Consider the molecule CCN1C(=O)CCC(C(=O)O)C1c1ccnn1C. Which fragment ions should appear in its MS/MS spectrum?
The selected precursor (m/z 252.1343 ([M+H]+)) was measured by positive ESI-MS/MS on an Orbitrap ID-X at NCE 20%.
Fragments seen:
83.0603 / 11% "C4H7N2+";
147.0554 / 13% "C8H7N2O+";
163.0867 / 14% "C9H11N2O+";
189.0660 / 100% "C10H9N2O2+";
207.0766 / 5% "C10H11N2O3+";
208.1446 / 20% "C11H18N3O+";
234.1238 / 44% "C12H16N3O2+";
252.1343 / 78% "C12H18N3O3+"
